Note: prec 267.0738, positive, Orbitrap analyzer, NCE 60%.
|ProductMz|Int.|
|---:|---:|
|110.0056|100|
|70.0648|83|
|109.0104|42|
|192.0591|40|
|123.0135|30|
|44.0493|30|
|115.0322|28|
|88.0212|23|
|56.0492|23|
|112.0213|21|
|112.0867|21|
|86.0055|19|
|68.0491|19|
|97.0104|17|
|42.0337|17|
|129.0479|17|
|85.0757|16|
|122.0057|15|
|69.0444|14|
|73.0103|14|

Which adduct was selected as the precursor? [M+H]+. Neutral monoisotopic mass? 266.0660. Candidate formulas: C9H15ClN2O5 (-1.6 ppm), C11H14N4S2 (+2.0 ppm), C8H15FN4OS2 (-2.3 ppm); 16 CHNOPSFCl formulas within 5 ppm. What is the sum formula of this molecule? C11H14N4S2. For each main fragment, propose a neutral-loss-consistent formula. 192.0591 C9H10N3S+; 123.0135 C6H5NS+; 115.0322 C4H7N2S+; 110.0056 C5H4NS+; 109.0104 C6H5S+; 70.0648 C4H8N+; 56.0492 C3H6N+; 44.0493 C2H6N+. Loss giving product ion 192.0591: C2H5NS. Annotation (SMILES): c1csc(C2=NN=C(N3CCNCC3)SC2)c1. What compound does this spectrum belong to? ZERENEX ZXG007313.
